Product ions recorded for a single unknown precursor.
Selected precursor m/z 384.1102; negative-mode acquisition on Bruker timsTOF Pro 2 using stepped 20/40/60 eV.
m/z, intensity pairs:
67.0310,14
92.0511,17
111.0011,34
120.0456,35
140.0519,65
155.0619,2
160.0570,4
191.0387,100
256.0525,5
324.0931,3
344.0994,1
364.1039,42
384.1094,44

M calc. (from [M-H]-): 384.1102 + 1.0073 = 385.1175 Da
Within 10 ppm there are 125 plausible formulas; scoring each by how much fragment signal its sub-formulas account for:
C12H17FN9O3P -0.3 ppm, 100%
C19H17F2N5S +0.5 ppm, 98%
C18H19ClF3N3O +1.6 ppm, 97%
C17H19F3N3O2P +2.0 ppm, 99%
C18H16FN5O4 -3.0 ppm, 100%
C18H16FN5O4 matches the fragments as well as C18H19ClF3N3O; still, the formula is C18H19ClF3N3O (+1.6 ppm, RDBE 9).
Breaking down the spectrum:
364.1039 C18H17ClF2N3O-, loss of hydrogen fluoride (FH)
191.0387 C10H8ClN2-, loss of C8H10F3NO
140.0519 C7H7FNO-, loss of C11H11ClF2N2
111.0011 C6H4Cl-, loss of C12H14F3N3O
92.0511 C6H6N-, loss of C12H12ClF3N2O
Conclusion: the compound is O=C(NCC(c1ccc(Cl)cc1)n1ccnc1)C1CCCC1C(F)(F)F, formula C18H19ClF3N3O.
